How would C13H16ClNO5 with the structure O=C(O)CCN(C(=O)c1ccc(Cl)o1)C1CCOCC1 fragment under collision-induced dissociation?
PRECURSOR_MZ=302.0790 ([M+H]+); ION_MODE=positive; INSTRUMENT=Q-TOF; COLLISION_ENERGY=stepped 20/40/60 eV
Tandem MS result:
>30%: [128.974 [C5H2ClO2+], 158.001 [C6H5ClNO2+], 200.012 [C8H7ClNO3+], 218.023 [C8H9ClNO4+]]
5-30%: [146.001 [C5H5ClNO2+], 160.017 [C6H7ClNO2+], 284.069 [C13H15ClNO4+]]
<5%: [85.066 [C5H9O+]]
